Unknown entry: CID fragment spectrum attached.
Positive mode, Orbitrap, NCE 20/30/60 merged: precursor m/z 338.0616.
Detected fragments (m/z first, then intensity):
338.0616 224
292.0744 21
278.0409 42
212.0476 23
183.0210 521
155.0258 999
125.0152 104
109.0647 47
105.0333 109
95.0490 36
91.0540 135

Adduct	[M+H]+
Formula	C16H16ClNO3S
Smiles	COC(=O)C(c1ccccc1Cl)N1CCC2SC(=O)C=C2C1
Name	clopidogrel thiolactone
